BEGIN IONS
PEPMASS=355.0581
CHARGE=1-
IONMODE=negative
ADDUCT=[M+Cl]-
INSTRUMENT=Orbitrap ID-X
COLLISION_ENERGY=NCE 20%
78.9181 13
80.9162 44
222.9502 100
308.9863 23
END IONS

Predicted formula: C15H11F3N4O
